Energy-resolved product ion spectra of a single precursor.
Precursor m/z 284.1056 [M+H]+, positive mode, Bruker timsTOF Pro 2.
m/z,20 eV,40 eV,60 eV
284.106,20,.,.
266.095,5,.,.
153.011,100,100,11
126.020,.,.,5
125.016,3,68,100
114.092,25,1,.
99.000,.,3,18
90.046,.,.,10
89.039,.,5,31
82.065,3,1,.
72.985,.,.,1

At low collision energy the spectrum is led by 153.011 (C8H6ClO+); at high energy, 125.016 (C7H6Cl+) takes over.
FRAGMENTS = 153.011 C8H6ClO+, 125.016 C7H6Cl+, 114.092 C6H12NO+, 89.039 C7H5+
FORMULA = C14H18ClNO3
SMILES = COC1CC(CO)N(C(=O)c2ccc(Cl)cc2C)C1
